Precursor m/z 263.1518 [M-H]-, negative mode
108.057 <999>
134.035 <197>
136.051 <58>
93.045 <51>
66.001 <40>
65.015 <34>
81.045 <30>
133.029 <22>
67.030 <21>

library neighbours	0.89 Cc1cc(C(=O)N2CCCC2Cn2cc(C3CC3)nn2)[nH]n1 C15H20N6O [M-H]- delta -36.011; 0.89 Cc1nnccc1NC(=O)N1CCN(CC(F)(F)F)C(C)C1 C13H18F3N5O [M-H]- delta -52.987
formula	C13H20N4O2
smiles	COC1(C)CCCN(C(=O)Nc2ccnnc2C)C1
instrument	Bruker timsTOF Pro 2
collision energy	60 eV
ccs	165.0
